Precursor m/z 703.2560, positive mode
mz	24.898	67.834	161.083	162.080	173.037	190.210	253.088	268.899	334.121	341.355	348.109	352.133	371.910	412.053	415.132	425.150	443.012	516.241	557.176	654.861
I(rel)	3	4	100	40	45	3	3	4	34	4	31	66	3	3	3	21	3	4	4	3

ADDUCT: [2M+H]+
NEUTRAL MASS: 351.1253
FORMULA: C16H21N3O4S
NAME: 3-{3-[N-methyl-1-(propan-2-yl)-1H-pyrazole-4-sulfonamido]phenyl}propanoic acid
SMILES: CC(C)n1cc(S(=O)(=O)N(C)c2cccc(CCC(=O)O)c2)cn1
INSTRUMENT: Bruker timsTOF Pro 2
COLLISION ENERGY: 40 eV
CCS: 237.1
